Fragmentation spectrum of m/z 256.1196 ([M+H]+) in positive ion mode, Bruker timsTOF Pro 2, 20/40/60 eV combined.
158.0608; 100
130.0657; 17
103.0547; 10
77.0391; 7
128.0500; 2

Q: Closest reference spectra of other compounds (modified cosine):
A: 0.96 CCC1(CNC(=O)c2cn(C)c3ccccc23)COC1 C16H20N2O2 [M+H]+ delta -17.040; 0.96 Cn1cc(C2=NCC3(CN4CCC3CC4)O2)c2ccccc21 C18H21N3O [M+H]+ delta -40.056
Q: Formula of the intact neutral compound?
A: C13H13N5O
Q: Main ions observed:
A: 158.0608 C10H8NO+; 130.0657 C9H8N+; 77.0391 C6H5+
Q: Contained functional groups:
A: amide, benzene ring, indole
Q: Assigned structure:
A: Cn1cnnc1NC(=O)c1cn(C)c2ccccc12
